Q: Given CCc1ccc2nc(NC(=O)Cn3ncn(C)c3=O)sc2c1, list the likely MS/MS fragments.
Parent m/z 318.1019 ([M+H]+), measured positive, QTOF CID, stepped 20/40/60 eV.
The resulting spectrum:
318.103 : 1.00 "C14H16N5O2S+", 260.049 : 0.07, 232.054 : 0.03, 205.044 : 0.06 "C10H9N2OS+", 191.065 : 0.18 "C10H11N2S+", 189.049 : 0.06 "C10H9N2S+", 179.065 : 0.56 "C9H11N2S+", 176.041 : 0.03 "C9H8N2S+", 164.044 : 0.09, 163.033 : 0.03 "C8H7N2S+", 151.033 : 0.06 "C7H7N2S+", 150.026 : 0.03 "C7H6N2S+", 140.046 : 0.05 "C5H6N3O2+", 112.052 : 0.59 "C4H6N3O+"
CCS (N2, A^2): 173.5
